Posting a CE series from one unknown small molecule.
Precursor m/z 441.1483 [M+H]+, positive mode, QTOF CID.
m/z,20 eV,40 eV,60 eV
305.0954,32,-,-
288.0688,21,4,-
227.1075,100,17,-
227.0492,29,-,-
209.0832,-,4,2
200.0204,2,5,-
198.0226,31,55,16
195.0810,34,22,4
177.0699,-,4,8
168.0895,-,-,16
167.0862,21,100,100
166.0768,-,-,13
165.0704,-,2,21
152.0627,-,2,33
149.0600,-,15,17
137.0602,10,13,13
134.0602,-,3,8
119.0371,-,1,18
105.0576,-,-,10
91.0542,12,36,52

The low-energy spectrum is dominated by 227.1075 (C15H15O2+), the high-energy spectrum by 167.0862 (C13H11+).
Fragments: 305.0954 C15H17N2O3S+, 288.0688 C15H14NO3S+, 227.1075 C15H15O2+, 198.0226 C8H8NO3S+, 195.0810 C14H11O+, 167.0862 C13H11+, 165.0704 C13H9+, 152.0627 C12H8+
Formula: C23H24N2O5S
Smiles: COc1cc(CNC(=O)c2ccccc2NS(C)(=O)=O)ccc1OCc1ccccc1
